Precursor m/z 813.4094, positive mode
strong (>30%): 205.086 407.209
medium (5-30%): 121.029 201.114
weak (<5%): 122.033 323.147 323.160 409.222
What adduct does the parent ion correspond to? [2M+H]+
Neutral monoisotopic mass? 406.2005
Q: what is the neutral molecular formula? C23H26N4O3
Major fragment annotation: 407.209 C23H27N4O3+, 205.086 C12H13O3+, 201.114 C11H13N4+, 121.029 C7H5O2+
Give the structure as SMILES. c1cccn2c(C3CCN(C(=O)c4cccc(OCC5CCCO5)c4)CC3)nnc12
Record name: 1-{3-[(oxolan-2-yl)methoxy]benzoyl}-4-{[1,2,4]triazolo[4,3-a]pyridin-3-yl}piperidine
MS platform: Bruker timsTOF Pro 2
Which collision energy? 60 eV
CCS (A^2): 269.2
